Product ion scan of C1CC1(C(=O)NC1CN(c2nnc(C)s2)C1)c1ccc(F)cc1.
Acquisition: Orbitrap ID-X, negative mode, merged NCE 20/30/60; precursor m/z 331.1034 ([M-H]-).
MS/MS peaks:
# +++ [above 30% of base peak]
331.1039 [C16H16FN4OS-]
# ++ [5-30%]
41.9980 [CNO-]	57.9752	67.0296 [C3H3N2-]	99.0018 [C3H3N2S-]	137.0401	167.0393 [C6H7N4S-]	195.0339 [C7H7N4OS-]	204.0824
